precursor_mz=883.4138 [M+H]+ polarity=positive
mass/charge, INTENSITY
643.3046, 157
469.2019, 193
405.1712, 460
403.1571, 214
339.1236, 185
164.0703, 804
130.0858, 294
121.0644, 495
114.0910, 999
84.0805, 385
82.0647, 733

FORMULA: C49H54N8O8
PRECURSOR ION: C49H55N8O8+
CLASS: Organoheterocyclic compounds > Naphthopyrans
SMILES: COCC1CC(c2ncc(-c3ccc4c(c3)COc3cc5c(ccc6[nH]c(C7CCC(C)N7C(=O)C(NC(=O)OC)C(C)C)nc65)cc3-4)[nH]2)N(C(=O)C(NC(=O)OC)c2ccccc2)C1
NAME: Velpatasvir
INSTRUMENT: Orbitrap ID-X
COLLISION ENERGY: stepped or merged NCE 20/45/60
